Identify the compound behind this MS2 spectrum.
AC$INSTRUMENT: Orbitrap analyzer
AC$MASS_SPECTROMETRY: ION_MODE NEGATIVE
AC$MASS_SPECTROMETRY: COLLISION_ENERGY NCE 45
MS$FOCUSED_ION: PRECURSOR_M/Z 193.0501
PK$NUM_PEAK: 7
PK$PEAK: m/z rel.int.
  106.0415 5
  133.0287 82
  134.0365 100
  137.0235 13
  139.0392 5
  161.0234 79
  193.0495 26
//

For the [M-H]- case the neutral comes to 193.0501 + 1.0073 = 194.0574 Da.
Within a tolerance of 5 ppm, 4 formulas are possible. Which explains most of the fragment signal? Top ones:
C8H12F2OS -1.6 ppm, 36%
C10H10O4 -2.7 ppm, 100%
C11H11FS +4.3 ppm, 0%
m/z 134.0365 cannot arise from C8H12F2OS, but from C10H10O4 it is readily C8H6O2-.
Assigned: C10H10O4; ppm error -2.7; rings + double bonds 6.
Formulas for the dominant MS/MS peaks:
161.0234 C9H5O3-, loss of methanol (CH4O)
134.0365 C8H6O2-, loss of C2H3O2
133.0287 C8H5O2-, loss of C2H4O2
106.0415 C7H6O-, loss of C3H3O3
Taken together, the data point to Methyl caffeate (C10H10O4; COC(=O)C=Cc1ccc(O)c(O)c1).
Class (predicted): Phenylpropanoids and polyketides / Cinnamic acids and derivatives
